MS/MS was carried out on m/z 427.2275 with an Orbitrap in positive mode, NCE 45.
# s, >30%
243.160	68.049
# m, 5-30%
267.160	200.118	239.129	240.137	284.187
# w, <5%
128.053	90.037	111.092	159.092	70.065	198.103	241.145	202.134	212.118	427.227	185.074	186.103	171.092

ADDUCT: [M+H]+
FORMULA: C22H30N6OS
SMILES: Cc1cc(N2CCN(C3CNC(C(=O)N4CCSC4)C3)CC2)n(-c2ccccc2)n1
NAME: Teneligliptin
